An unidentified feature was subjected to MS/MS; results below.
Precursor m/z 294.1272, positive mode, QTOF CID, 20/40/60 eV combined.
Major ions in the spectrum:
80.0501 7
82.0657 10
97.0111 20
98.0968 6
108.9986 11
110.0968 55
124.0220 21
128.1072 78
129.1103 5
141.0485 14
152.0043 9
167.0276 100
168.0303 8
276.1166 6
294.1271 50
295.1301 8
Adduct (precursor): [M+H]+. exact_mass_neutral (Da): 293.1198. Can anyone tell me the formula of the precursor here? C14H20N3O2S+. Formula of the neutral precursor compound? C14H19N3O2S. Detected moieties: alcohol; urea; thioether; pyridine; piperidine. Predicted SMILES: CSc1ccc(NC(=O)N2CCCC3CC32CO)nc1. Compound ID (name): rac-(1R,6S)-1-(hydroxymethyl)-N-[5-(methylsulfanyl)pyridin-2-yl]-2-azabicyclo[4.1.0]heptane-2-carboxamide.
